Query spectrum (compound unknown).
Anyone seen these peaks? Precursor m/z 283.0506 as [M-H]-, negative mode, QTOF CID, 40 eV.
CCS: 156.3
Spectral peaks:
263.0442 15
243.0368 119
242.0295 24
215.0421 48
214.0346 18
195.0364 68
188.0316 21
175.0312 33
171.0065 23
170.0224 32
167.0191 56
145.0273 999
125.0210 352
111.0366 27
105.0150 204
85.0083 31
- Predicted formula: C13H8F4N2O
- Can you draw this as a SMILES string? O=C(Cc1cc(F)c(F)cc1F)Nc1ccncc1F
